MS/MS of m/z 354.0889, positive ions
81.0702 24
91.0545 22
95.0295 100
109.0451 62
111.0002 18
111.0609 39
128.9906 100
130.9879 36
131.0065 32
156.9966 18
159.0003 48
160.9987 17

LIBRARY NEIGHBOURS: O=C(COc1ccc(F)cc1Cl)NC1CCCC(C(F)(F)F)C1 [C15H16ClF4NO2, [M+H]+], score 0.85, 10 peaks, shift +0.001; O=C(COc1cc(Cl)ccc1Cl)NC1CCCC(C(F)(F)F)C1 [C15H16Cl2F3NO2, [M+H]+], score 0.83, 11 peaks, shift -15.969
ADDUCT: [M+H]+
CANDIDATE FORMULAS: C10H22ClFNO7P (+2.8 ppm), C15H16ClF4NO2 (+3.0 ppm), C21H11N3O3 (+4.5 ppm), C11H9F2N9O3 (+5.6 ppm), C12H20ClF4NO2S (-6.6 ppm); 106 CHNOPSFCl formulas within 10 ppm
FORMULA: C15H16ClF4NO2
SMILES: O=C(COc1ccc(F)cc1Cl)NC1CCCCC1C(F)(F)F
INSTRUMENT: Bruker timsTOF Pro 2
COLLISION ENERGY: 60 eV
CCS: 173.1
